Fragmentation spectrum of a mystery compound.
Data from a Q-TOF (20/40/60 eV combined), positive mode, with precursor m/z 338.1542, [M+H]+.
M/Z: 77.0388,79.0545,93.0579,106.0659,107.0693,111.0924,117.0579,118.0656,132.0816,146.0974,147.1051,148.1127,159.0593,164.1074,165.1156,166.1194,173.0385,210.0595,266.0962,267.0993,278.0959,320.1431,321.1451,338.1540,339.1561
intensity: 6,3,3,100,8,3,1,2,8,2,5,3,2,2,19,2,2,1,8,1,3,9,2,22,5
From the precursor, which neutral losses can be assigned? H2O (water) to 320.1431
Candidate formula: C16H23N3O3S
Any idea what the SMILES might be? CCC(O)CN(c1ccccc1)S(=O)(=O)c1c[nH]c(C(C)C)n1
